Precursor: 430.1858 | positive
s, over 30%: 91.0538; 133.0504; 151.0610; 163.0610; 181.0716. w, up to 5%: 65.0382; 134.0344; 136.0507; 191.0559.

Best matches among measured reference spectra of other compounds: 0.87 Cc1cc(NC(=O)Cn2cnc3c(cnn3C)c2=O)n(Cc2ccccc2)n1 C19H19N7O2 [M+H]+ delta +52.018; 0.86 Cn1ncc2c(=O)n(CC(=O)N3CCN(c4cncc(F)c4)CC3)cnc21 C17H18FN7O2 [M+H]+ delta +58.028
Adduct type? [M+H-H2O]+
Suggest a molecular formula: C24H25N5O4
Give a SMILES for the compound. COc1cccc(C(O)CN(Cc2ccccc2)C(=O)Cn2cnc3c(cnn3C)c2=O)c1
MS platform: Orbitrap ID-X
Which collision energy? NCE 60%
